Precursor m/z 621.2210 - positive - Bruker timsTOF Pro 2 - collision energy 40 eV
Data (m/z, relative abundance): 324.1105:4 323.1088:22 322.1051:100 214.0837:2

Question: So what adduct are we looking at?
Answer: [2M+Na]+
Question: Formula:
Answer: C17H17NO4
Question: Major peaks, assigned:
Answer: 322.1051 C17H17NNaO4+
Question: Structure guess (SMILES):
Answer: c1coc(CN(C(=O)C2COc3ccccc3O2)C2CC2)c1
